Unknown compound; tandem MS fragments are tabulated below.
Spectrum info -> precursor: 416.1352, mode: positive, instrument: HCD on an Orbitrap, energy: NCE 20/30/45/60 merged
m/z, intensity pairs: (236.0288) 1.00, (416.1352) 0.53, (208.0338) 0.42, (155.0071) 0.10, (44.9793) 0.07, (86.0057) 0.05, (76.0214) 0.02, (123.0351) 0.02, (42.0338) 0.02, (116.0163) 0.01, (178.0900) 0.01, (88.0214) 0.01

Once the [M+H]+ adduct is accounted for, M = 416.1352 - 1.0073 = 415.1279 Da.
86 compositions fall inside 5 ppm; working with C20H19F2N5OS (+0.2 ppm; RDBE 13).
Reading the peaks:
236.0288 C10H7FN3OS+, loss of C10H13FN2
208.0338 C9H7FN3S+, loss of C11H13FN2O
Assign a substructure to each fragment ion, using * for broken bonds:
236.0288 *C(=O)c1sc(Nc2ccc(F)cn2)nc1C
208.0338 *c1sc(Nc2ccc(F)cn2)nc1C
Pretty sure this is 5-FLUORO-N-{5-[4-(4-FLUOROPHENYL)PIPERAZINE-1-CARBONYL]-4-METHYL-1,3-THIAZOL-2-YL}PYRIDIN-2-AMINE, C20H19F2N5OS, SMILES Cc1nc(Nc2ccc(F)cn2)sc1C(=O)N1CCN(c2ccc(F)cc2)CC1.
